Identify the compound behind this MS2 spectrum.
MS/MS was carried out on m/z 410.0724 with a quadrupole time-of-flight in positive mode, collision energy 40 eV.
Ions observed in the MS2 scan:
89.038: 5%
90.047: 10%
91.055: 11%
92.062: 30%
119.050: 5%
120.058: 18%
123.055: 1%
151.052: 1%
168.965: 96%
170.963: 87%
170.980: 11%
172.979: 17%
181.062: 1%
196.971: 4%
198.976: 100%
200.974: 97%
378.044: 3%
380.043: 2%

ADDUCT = [M+H]+
FORMULA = C17H20BrN3O4
SMILES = n1(CCOC)nc(C(=O)N(C)Cc2cc(Br)ccc2OC)ccc1=O
